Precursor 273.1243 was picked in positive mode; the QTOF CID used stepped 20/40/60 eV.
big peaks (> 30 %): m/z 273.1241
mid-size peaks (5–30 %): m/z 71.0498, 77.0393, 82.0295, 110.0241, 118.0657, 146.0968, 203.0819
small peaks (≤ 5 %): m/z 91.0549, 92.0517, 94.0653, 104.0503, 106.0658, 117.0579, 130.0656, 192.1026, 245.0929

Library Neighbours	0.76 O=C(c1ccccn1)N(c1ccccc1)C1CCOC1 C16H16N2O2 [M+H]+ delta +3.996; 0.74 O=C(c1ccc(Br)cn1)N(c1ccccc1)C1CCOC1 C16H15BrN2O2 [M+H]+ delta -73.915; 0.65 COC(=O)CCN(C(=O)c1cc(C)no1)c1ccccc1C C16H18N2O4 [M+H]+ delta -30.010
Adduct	[M+H]+
Formula	C15H16N2O3
Fragments	203.0819 C11H11N2O2+; 118.0657 C8H8N+; 82.0295 C4H4NO+
Smiles	Cc1cc(C(=O)N(c2ccccc2)C2CCOC2)on1
